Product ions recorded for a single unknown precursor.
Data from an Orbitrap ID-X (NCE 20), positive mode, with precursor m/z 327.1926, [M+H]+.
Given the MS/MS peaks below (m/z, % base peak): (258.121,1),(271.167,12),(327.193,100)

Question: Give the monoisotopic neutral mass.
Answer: 326.1855
Question: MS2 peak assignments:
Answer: 271.167 C14H19N6+
Question: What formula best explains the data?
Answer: C17H22N6O
Question: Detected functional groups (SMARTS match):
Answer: amide, pyridine, piperazine
Question: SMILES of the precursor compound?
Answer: CCC(=O)N1CCN(c2ccc(Nc3cccc(C)n3)nn2)CC1
